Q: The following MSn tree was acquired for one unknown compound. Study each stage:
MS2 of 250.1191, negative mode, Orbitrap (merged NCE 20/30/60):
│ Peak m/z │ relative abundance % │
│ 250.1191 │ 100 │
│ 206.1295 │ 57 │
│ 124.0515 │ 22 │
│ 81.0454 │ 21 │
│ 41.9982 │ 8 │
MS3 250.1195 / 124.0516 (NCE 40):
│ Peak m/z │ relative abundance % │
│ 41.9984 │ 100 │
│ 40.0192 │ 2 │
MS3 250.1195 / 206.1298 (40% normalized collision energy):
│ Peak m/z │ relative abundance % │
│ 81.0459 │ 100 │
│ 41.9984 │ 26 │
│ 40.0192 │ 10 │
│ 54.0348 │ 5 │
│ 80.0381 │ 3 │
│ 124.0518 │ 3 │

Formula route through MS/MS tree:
C12H16N3O3-, minus C7H10O2 gives C5H6N3O-
C12H16N3O3-, minus CO2 gives C11H16N3O-
1. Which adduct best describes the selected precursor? [M-H]-
2. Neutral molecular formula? C12H17N3O3
3. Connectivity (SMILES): Cn1cnc(C(=O)N2CCCC(C)(C(=O)O)C2)c1
